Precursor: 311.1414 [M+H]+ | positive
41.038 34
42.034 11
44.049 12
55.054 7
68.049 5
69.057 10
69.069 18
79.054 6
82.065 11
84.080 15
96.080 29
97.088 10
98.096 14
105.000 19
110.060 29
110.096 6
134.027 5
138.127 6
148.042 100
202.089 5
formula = C15H22N2O3S
diagnostic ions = 84.080 = tetrahydropyridinium (piperidine type)
rdbe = 6
smiles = Cc1cccc(OCC2CCCN(S(=O)(=O)C3CC3)C2)n1
instrument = Orbitrap ID-X
collision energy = 60% (normalized)
